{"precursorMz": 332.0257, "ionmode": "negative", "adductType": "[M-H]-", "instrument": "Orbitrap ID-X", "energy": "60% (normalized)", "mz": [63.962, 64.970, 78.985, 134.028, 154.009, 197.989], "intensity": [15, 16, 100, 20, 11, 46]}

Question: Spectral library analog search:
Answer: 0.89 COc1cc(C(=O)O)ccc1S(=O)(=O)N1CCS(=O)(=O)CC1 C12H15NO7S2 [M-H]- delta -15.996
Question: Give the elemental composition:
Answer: C12H15NO6S2
Question: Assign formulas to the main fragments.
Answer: 197.989 C4H8NO4S2-, 154.009 C7H6O2S-, 134.028 C4H8NO2S-, 78.985 CH3O2S-, 64.970 HO2S-, 63.962 O2S-
Question: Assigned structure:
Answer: Cc1cc(C(=O)O)ccc1S(=O)(=O)N1CCS(=O)(=O)CC1
Question: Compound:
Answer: 4-[(1,1-dioxo-1lambda6-thiomorpholin-4-yl)sulfonyl]-3-methylbenzoic acid
